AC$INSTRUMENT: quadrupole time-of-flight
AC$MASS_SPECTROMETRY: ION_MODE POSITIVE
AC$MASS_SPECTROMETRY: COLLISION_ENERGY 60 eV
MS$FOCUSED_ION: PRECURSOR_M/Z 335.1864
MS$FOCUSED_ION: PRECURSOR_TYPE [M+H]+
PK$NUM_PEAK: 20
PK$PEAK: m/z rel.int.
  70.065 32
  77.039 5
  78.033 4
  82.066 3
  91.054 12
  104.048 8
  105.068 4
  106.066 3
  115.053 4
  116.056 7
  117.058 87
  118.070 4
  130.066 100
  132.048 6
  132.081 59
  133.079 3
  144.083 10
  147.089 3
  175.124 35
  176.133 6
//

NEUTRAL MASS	334.1794
PRECURSOR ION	C20H23N4O+
FRAGMENTS	175.124 C11H15N2+; 144.083 C10H10N+; 132.081 C9H10N+; 130.066 C9H8N+; 117.058 C8H7N+; 104.048 C7H6N+; 91.054 C7H7+; 70.065 C4H8N+
DIAGNOSTIC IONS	77.039 = phenyl
FORMULA	C20H22N4O
RDBE	12
GROUPS	tertiary amine, benzene ring, pyridine, piperidine, pyrimidine
SMILES	Cn1c(CN2CCC(c3ccncc3)CC2)nc2ccccc2c1=O
